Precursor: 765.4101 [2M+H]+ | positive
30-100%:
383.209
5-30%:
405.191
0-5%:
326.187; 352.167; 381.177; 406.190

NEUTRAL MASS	382.2005
FORMULA	C21H26N4O3
FRAGMENTS	383.209 C21H27N4O3+
SMILES	c1c(CNC(=O)N2CCC(NC(=O)NC)CC2)cccc1Oc1ccccc1
INSTRUMENT	Bruker timsTOF Pro 2
COLLISION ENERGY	20 eV
CCS	264.5
